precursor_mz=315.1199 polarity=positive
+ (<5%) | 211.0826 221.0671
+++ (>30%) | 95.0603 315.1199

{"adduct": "[M+H]+", "neutral_mass": "314.1127", "formula": "C14H14N6O3", "smiles": "n1cn(CC(=O)Nc2ccncc2)c2c(=O)n(C)c(=O)n(C)c12", "instrument": "Orbitrap ID-X", "collision_energy": "NCE 20"}
